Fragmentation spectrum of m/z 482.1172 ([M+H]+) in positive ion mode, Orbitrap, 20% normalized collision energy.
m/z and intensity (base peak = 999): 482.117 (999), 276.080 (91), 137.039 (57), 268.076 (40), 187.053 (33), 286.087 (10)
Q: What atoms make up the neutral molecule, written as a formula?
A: C24H20FN3O5S
Q: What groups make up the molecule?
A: ester; lactam; ketone; benzene ring; pyridine; thiazole; aryl fluoride
Q: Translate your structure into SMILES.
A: CCOC(=O)c1sc(N2C(=O)C(=O)C(=C(O)c3ccc(C)c(F)c3)C2c2cccnc2)nc1C
